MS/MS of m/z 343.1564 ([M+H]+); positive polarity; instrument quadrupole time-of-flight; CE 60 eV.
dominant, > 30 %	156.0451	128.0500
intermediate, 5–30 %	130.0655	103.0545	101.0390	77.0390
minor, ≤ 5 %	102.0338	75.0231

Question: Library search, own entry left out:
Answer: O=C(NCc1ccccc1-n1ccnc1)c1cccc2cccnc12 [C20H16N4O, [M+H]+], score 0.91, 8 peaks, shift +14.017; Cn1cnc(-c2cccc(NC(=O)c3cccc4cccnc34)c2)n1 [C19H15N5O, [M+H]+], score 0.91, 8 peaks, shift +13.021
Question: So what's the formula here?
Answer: C21H18N4O
Question: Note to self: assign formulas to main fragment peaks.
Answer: 156.0451 C10H6NO+, 130.0655 C9H8N+, 128.0500 C9H6N+, 77.0390 C6H5+
Question: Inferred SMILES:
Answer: Cc1nccn1-c1ccccc1CNC(=O)c1cccc2cccnc12
